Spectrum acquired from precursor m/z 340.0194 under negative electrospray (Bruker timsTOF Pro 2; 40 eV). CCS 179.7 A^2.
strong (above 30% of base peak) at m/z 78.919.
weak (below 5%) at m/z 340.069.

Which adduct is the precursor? [M-H]-
Molecule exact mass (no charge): 341.0263
Formula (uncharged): C14H16BrNO4
Annotate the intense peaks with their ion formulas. 78.919 Br-
Which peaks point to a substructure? 78.919 = bromide
Compound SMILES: c1(C(=O)NC2COC(C)(C)C2)cc(Br)cc(C(=O)O)c1
